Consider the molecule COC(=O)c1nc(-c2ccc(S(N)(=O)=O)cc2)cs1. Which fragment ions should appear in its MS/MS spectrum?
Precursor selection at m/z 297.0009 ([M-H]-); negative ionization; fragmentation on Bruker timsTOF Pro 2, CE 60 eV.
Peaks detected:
 Product m/z     height %
    147.0149        100.0
     81.9758         19.7
    174.0255         13.6
    173.0185         12.6
    147.9994          7.3
    174.0023          6.3
     77.9653          5.1
     79.9815          4.1
    116.0510          3.4
     78.9734          2.9
    120.0045          2.4
